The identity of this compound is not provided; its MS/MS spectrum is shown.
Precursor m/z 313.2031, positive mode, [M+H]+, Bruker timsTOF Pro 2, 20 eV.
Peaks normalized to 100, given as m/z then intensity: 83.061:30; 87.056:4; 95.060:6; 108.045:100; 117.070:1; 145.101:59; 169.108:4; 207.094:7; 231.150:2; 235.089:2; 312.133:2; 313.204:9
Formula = C18H24N4O
Groups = urea, benzene ring, pyrazole
Smiles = CN(Cc1cnn(C)c1)C(=O)NC1CCCCc2ccccc21
Name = 3-methyl-3-[(1-methyl-1H-pyrazol-4-yl)methyl]-1-{6,7,8,9-tetrahydro-5H-benzo[7]annulen-5-yl}urea
